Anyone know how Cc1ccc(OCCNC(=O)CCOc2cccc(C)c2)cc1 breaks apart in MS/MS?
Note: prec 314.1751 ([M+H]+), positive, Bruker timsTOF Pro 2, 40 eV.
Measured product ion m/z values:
mz,intensity,formula
91.055,667,C7H7+
93.070,139,C7H9+
98.061,999,C5H8NO+
105.071,56,C8H9+
107.086,70,C8H11+
109.065,57,C7H9O+
117.071,95,C9H9+
121.065,677,C8H9O+
135.081,152,C9H11O+
162.092,135,C10H12NO+
163.076,76,C10H11O2+
206.119,52,C12H16NO2+
